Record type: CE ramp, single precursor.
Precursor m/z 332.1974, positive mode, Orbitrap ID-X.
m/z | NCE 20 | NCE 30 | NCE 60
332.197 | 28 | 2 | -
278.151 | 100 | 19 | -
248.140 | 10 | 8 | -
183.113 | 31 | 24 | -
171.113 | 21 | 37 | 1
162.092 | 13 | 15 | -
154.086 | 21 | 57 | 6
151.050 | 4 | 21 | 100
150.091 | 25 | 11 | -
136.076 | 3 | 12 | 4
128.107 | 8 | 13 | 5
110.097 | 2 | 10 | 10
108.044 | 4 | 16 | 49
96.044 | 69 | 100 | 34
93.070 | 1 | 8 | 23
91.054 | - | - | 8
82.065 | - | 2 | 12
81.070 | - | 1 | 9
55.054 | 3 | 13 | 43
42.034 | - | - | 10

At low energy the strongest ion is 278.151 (C14H20N3O3+), but at high energy 151.050 (C7H7N2O2+) outgrows it.
1. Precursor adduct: [M+H]+
2. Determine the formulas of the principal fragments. 278.151 C14H20N3O3+, 248.140 C13H18N3O2+, 183.113 C9H15N2O2+, 171.113 C8H15N2O2+, 162.092 C10H12NO+, 154.086 C8H12NO2+, 151.050 C7H7N2O2+, 150.091 C9H12NO+
3. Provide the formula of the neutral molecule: C18H25N3O3
4. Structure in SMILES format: O=C(NCc1ccc(OCC2CC2)nc1)N1CCC2(CCO2)CC1
